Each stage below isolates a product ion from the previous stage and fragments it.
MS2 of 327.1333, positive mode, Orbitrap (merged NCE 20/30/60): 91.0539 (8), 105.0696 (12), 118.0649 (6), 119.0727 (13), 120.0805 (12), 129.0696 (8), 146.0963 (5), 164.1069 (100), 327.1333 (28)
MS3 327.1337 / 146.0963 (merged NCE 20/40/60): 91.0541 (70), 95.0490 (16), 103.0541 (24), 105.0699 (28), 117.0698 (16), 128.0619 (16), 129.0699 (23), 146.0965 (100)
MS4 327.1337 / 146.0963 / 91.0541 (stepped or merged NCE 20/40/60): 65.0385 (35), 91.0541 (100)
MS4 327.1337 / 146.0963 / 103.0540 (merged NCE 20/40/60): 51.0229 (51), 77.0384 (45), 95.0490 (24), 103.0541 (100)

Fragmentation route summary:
C18H19N2O4+, minus C8H7NO4 gives C10H12N+, minus C3H5N gives C7H7+
C18H19N2O4+, minus C8H7NO4 gives C10H12N+, minus C2H5N gives C8H7+
- How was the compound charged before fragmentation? [M+H]+
- Which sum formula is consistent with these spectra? C18H18N2O4
- Annotation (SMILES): O=C(Nc1ccc2c(c1)OCO2)N1CCOC(c2ccccc2)C1
